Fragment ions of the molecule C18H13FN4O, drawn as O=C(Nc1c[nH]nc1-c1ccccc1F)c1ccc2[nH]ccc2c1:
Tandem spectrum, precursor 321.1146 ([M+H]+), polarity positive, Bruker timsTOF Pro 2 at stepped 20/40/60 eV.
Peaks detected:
{89.0393 [10] 91.0548 [5] 116.0502 [76] 118.0658 [28] 144.0453 [100](C9H6NO+) 149.0512 [2] 159.0364 [2](C9H4FN2+) 186.0472 [8](C10H5FN3+) 204.0576 [13](C10H7FN3O+) 321.1155 [62](C18H14FN4O+)}
Ion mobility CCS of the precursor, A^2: 175.6
